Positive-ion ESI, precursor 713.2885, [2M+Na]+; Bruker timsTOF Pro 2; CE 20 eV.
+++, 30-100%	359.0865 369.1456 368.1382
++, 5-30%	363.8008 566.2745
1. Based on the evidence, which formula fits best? C18H23N3O2S
2. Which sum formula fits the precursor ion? C36H46N6NaO4S2+
